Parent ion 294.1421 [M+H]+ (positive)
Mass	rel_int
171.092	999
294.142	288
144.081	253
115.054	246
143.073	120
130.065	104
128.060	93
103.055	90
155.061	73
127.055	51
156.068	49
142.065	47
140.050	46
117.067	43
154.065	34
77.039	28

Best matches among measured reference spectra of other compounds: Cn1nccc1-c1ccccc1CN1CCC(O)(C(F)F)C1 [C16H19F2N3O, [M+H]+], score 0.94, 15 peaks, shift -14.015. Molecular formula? C15H17F2N3O. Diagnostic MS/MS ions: 77.039 = phenyl. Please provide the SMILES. Cn1nccc1-c1ccccc1CN1CC(O)(C(F)F)C1. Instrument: Bruker timsTOF Pro 2. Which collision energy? 20/40/60 eV combined.
